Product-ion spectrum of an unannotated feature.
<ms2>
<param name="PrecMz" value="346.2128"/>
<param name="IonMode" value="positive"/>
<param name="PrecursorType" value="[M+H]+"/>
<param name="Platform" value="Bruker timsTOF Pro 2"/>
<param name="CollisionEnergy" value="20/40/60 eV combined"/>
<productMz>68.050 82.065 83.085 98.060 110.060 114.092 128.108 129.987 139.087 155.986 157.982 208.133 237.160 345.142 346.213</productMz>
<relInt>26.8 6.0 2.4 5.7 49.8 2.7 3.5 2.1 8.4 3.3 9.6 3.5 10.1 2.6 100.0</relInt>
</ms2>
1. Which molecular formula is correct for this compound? C19H27N3O3
2. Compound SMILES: Cc1noc(C)c1CN(Cc1c(C)noc1C)C(=O)CC1CCCC1
